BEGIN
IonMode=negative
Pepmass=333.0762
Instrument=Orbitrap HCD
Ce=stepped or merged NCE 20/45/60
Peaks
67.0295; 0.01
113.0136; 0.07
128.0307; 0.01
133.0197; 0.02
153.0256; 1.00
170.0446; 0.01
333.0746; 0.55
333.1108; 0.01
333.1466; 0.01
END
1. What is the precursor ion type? [M-H]-
2. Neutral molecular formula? C16H10F4N4
3. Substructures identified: aniline nitrogen; benzene ring; pyrimidine; aryl fluoride
4. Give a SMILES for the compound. Fc1cc(F)cc(Nc2ccnc(Nc3cc(F)cc(F)c3)n2)c1
